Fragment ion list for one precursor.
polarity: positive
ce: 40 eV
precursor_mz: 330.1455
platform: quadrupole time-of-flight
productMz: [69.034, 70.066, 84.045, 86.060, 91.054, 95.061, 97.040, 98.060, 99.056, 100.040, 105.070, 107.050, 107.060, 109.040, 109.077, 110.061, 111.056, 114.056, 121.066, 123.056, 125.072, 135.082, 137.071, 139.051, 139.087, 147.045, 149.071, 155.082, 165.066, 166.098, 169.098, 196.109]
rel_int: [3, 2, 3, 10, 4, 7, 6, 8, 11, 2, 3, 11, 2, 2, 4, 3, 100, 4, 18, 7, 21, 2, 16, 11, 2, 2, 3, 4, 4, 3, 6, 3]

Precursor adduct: [M+H-H2O]+. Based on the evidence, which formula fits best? C17H21N3O5. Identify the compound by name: 2-[4-(hydroxymethyl)phenoxy]-N-[(3S,4S)-4-[(1-methyl-1H-pyrazol-4-yl)oxy]oxolan-3-yl]acetamide. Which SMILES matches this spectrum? Cn1cc(OC2COCC2NC(=O)COc2ccc(CO)cc2)cn1.
